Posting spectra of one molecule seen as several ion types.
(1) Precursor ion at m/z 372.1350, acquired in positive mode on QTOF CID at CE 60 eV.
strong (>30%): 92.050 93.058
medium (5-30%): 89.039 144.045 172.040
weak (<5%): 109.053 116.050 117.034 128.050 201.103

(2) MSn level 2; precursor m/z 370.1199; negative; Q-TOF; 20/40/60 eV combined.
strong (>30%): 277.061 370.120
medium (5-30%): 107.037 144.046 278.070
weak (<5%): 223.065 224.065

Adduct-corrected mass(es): 371.1277 from 372.1350 as [M+H]+; 371.1272 from 370.1199 as [M-H]-.
Question: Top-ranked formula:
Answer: C22H17N3O3
Question: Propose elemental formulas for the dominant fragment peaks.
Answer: from the [M-H]- precursor, 277.061 C16H9N2O3-; 144.046 C9H6NO-; 107.037 C6H5NO-
Question: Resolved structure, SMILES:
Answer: O=C(Nc1cccc(OCc2cccnc2)c1)c1c[nH]c(=O)c2ccccc12
